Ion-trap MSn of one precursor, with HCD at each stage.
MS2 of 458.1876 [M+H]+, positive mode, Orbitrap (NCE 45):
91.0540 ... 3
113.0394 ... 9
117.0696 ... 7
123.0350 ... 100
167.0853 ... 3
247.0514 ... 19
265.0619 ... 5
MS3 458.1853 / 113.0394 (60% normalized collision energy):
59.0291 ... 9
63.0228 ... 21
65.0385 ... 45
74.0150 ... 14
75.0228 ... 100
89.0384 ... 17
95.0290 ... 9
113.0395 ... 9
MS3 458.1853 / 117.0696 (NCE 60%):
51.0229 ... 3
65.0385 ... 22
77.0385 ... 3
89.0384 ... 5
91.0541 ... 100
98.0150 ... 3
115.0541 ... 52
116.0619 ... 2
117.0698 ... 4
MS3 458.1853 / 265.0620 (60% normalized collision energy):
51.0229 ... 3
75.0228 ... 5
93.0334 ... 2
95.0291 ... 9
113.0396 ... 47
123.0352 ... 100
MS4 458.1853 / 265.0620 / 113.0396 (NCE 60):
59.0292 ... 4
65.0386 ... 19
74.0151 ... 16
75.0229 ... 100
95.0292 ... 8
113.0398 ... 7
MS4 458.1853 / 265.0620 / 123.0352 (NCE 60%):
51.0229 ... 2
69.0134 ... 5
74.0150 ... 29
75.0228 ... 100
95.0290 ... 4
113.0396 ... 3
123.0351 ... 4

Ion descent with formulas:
C27H25FN3O3+, minus C18H16FN3O3 gives C9H9+
C27H25FN3O3+, minus C12H16FN gives C15H9N2O3+
{"formula": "C27H24FN3O3", "smiles": "COc1cc(=O)n(-c2ccc(F)cc2)nc1C(=O)NCCC(c1ccccc1)c1ccccc1"}
